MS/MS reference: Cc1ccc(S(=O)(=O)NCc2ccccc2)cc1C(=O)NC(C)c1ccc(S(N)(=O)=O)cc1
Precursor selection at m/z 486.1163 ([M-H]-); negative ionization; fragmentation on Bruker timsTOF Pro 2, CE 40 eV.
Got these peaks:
dominant (30-100%) | 156.013 [C6H6NO2S-]; 170.028 [C7H8NO2S-]; 182.028 [C8H8NO2S-]; 225.034 [C9H9N2O3S-]; 317.097 [C16H17N2O3S-]; 381.059 [C16H17N2O5S2-]
intermediate (5-30%) | 260.075 [C14H14NO2S-]; 302.073; 405.128 [C23H21N2O3S-]; 407.108; 486.117 [C23H24N3O5S2-]
minor (0-5%) | 79.981 [H2NO2S-]; 118.065 [C8H8N-]; 134.061 [C8H8NO-]; 238.088; 286.053; 365.026 [C15H13N2O5S2-]; 471.092 [C22H21N3O5S2-]
CCS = 199.8
